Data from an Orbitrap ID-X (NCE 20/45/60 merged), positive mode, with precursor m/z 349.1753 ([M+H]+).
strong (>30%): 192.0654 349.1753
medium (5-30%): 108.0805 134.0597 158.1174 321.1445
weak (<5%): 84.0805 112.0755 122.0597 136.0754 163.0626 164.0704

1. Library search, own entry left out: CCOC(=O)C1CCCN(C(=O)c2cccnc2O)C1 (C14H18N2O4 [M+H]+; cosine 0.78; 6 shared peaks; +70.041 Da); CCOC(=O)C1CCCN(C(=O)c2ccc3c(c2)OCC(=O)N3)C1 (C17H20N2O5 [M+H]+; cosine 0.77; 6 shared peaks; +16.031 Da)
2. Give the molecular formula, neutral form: C18H24N2O5
3. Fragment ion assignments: 321.1445 C16H21N2O5+; 192.0654 C10H10NO3+; 163.0626 C9H9NO2+; 158.1174 C8H16NO2+; 136.0754 C8H10NO+; 134.0597 C8H8NO+; 108.0805 C7H10N+; 84.0805 C5H10N+
4. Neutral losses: C2H4 (ethylene) to 321.1445
5. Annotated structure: c1c(OC)c(C(=O)N2CCCC(C(=O)OCC)C2)c2n(c1=O)CCC2
